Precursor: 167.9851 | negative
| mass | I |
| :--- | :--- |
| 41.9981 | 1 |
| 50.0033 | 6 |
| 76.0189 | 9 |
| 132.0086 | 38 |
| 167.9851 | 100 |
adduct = [M-H]-
candidate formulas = C6H4NO3P (-3.0 ppm), C7H4ClNO2 (-4.0 ppm)
formula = C7H4ClNO2
neutral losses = ClH (hydrogen chloride) to 132.0086
groups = benzene ring; aryl chloride
smiles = O=c1[nH]c2cc(Cl)ccc2o1
name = chlorzoxazone
instrument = Orbitrap ID-X, MSn scans merged into one pseudo-MS2
collision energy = merged NCE 20/40/45/60
